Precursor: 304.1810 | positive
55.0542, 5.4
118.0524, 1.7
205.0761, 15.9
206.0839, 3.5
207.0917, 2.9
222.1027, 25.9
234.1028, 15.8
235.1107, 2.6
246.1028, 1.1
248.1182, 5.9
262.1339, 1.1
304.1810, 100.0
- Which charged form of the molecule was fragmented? [M+H]+
- Neutral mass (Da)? 303.1735
- What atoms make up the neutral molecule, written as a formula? C20H21N3
- What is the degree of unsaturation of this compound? 12
- SMILES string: CC1CCCCN1c1nc(-c2ccccc2)nc2ccccc12
- Instrument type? Orbitrap ID-X
- Energy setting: NCE 20/60 merged
